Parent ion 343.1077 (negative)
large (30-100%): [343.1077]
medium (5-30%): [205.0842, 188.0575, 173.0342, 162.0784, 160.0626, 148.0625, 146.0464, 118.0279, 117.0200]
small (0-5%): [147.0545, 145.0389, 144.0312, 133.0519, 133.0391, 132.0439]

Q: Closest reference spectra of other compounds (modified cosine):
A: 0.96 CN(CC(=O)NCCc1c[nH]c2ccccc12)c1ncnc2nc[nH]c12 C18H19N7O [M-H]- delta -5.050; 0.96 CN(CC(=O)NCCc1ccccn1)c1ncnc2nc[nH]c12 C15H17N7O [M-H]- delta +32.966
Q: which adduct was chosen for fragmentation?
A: [M-H]-
Q: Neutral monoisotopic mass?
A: 344.1152
Q: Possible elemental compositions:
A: C16H17ClN6O (-0.8 ppm), C14H13FN8O2 (+1.2 ppm), C13H26ClO6P (-1.7 ppm); 79 CHNOPSFCl formulas within 10 ppm
Q: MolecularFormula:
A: C16H17ClN6O
Q: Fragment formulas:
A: 205.0842 C8H9N6O-; 162.0784 C7H8N5-; 160.0626 C7H6N5-
Q: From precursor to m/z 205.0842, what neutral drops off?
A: C8H7Cl
Q: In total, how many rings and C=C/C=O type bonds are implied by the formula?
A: 11
Q: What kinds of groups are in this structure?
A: amide; benzene ring; imidazole; pyrimidine; aryl chloride
Q: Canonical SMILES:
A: CN(CC(=O)NCCc1ccc(Cl)cc1)c1ncnc2nc[nH]c12
Q: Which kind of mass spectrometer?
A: Bruker timsTOF Pro 2
Q: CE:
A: stepped 20/40/60 eV
Q: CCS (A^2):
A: 173.3
